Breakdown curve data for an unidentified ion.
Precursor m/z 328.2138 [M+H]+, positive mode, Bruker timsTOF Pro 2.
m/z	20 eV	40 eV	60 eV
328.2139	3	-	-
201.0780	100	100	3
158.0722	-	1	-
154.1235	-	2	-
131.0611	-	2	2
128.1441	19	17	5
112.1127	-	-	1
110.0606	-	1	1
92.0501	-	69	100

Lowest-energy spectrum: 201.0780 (C10H9N4O+) on top. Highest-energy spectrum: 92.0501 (C6H6N+) on top.
{"formula": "C18H25N5O", "smiles": "CC(C)CC1CCN(C(=O)Nc2ccnn2Cc2ccccn2)C1"}
